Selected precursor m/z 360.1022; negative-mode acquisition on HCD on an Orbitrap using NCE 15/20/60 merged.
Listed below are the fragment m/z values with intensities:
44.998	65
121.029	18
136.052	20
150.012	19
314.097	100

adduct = [M+HCOO]-
neutral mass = 315.1041
formula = C16H17N3O2S
groups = methoxy, benzene ring, thiophene, pyrimidine
smiles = c1cc2c(NCCc3ccc(OC)c(OC)c3)ncnc2s1
name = N-[2-(3,4-dimethoxyphenyl)ethyl]thieno[2,3-d]pyrimidin-4-amine
